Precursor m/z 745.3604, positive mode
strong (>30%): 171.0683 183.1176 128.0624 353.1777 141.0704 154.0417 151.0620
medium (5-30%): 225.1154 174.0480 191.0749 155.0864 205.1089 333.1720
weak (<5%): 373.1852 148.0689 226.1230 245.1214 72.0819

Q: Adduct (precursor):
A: [2M+H]+
Q: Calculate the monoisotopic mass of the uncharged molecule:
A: 372.1762
Q: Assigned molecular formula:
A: C20H22F2N4O
Q: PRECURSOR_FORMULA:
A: C40H45F4N8O2+
Q: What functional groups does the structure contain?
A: urea; benzene ring; pyrazole
Q: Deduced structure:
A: Cn1ncc(NC(=O)NCC(C)(C)c2ccc3ccccc3c2)c1C(F)F
Q: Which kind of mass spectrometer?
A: Bruker timsTOF Pro 2
Q: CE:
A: 60 eV
Q: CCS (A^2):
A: 263.5
